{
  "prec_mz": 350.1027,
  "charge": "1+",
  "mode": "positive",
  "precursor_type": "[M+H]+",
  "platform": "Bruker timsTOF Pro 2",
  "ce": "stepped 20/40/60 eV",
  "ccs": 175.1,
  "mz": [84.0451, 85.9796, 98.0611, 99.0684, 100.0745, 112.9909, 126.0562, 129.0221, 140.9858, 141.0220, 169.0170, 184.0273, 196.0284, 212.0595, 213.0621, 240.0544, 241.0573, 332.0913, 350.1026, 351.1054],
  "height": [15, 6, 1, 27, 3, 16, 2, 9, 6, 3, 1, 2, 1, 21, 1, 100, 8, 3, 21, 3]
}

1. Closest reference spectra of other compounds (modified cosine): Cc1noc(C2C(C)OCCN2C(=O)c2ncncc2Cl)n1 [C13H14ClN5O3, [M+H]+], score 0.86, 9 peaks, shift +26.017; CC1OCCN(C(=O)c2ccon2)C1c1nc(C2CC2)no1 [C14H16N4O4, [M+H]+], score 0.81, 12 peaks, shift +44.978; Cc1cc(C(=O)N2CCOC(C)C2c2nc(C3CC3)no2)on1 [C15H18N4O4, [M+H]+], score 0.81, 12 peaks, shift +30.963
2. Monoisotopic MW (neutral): 349.0942
3. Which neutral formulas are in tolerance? C15H16ClN5O3 (+3.6 ppm), C15H24ClNO2S2 (+4.9 ppm), C16H16F5NS (+8.8 ppm), C14H21Cl2F4N (-9.4 ppm); 95 CHNOPSFCl formulas within 10 ppm
4. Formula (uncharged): C15H16ClN5O3
5. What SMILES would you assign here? CC1OCCN(C(=O)c2ncncc2Cl)C1c1nc(C2CC2)no1
